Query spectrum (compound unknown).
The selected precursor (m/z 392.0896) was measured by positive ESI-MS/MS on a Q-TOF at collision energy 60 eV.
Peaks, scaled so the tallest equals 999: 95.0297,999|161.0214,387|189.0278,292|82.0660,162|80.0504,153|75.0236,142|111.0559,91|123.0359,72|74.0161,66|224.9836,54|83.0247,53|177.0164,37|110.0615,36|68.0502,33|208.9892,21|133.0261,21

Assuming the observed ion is [M+H]+, M is 392.0896 - 1.0073 = 391.0823 Da.
Accurate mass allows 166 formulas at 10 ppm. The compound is C15H16F3N3O4S (+2.5 ppm, 8 rings plus double bonds).
My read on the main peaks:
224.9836 C7H4F3O3S+, loss of C8H13N3O
161.0214 C7H4F3O+, loss of C8H13N3O3S
82.0660 C5H8N+, loss of C10H9F3N2O4S
68.0502 C4H6N+, loss of C11H11F3N2O4S
Substructures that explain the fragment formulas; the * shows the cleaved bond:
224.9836 *S(=O)(=O)c1ccc(OC(F)(F)F)cc1
161.0214 *c1ccc(OC(F)(F)F)cc1
82.0660 *C1CCCN(*)C1
The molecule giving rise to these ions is Cc1noc(C2CCCN(S(=O)(=O)c3ccc(OC(F)(F)F)cc3)C2)n1 (C15H16F3N3O4S).
